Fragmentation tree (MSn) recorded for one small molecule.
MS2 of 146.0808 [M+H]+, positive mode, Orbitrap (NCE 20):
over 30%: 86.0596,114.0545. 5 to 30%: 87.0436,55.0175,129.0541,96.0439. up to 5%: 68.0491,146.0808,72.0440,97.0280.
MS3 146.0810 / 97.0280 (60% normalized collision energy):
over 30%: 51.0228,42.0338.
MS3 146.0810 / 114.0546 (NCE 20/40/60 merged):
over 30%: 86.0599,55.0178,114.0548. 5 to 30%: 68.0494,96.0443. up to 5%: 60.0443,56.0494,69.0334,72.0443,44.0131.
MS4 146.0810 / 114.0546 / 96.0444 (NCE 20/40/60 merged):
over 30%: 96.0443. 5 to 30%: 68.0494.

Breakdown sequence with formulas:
C6H12NO3+, minus CH7NO gives C5H5O2+
C6H12NO3+, minus CH4O gives C5H8NO2+, minus H2O gives C5H6NO+
Q: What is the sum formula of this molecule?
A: C6H11NO3
Q: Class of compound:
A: Amino acids, peptides, and analogues
Q: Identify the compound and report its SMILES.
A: COC(=O)CCC(=O)CN
Q: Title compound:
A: Methyl aminolevulinate
